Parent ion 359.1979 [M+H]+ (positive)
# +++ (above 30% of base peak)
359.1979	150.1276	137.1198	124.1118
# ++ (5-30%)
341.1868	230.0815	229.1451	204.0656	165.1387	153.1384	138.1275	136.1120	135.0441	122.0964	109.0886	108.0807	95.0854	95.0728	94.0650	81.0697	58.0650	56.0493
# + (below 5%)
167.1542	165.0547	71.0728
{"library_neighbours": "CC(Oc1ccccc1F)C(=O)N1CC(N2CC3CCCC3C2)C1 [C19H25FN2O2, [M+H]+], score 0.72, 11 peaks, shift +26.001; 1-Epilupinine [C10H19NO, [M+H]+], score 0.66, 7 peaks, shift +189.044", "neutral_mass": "358.1893", "formula": "C20H26N2O4", "fragments": "341.1868 C20H25N2O3+, 150.1276 C10H16N+, 138.1275 C9H16N+, 137.1198 C9H15N+, 136.1120 C9H14N+, 124.1118 C8H14N+, 122.0964 C8H12N+, 108.0807 C7H10N+", "neutral_losses": "H2O (water) to 341.1868", "smiles": "CC(Oc1ccc2c(c1)OCO2)C(=O)N1CC(N2CC3CCCC3C2)C1", "instrument": "Orbitrap ID-X", "collision_energy": "stepped or merged NCE 20/30/60"}
